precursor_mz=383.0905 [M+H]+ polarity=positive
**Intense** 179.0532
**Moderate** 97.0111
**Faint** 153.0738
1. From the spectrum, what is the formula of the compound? C17H19FN2O3S2
2. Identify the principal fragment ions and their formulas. 97.0111 C5H5S+
3. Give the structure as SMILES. CC1CCc2sc(C(=O)Nc3ccc(F)c(NS(C)(=O)=O)c3)cc2C1
4. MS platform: Bruker timsTOF Pro 2
5. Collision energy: 40 eV
6. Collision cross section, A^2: 192.9
